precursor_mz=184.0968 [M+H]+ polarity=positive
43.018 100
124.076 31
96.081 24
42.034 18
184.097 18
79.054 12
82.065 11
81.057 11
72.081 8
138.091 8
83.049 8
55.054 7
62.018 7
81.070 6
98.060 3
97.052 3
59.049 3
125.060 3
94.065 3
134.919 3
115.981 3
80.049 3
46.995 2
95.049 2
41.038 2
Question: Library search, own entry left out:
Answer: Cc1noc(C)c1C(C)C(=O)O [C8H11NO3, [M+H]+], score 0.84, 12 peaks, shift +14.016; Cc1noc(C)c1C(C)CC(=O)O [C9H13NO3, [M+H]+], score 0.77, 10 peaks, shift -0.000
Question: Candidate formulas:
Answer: C9H13NO3 (-0.1 ppm), C7H15F2NS (+1.1 ppm), C4H14ClN5O (+4.6 ppm)
Question: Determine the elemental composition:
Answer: C9H13NO3
Question: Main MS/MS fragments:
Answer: 138.091 C8H12NO+; 124.076 C7H10NO+; 96.081 C6H10N+; 55.054 C4H7+; 43.018 C2H3O+
Question: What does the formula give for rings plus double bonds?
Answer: 4
Question: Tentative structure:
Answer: Cc1noc(C)c1C(C)(C)C(=O)O
Question: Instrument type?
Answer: Orbitrap ID-X
Question: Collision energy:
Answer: NCE 45%
